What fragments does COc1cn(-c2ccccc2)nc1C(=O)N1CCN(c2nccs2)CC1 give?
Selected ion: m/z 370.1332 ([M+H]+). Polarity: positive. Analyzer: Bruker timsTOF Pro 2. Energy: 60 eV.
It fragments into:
70.0288	3
77.0387	28
91.0543	5
103.0419	8
104.0498	100
116.0497	5
118.0656	5
130.0535	3
141.0451	7
142.0525	3
158.0481	8
159.0314	4
186.0431	9
201.0667	66
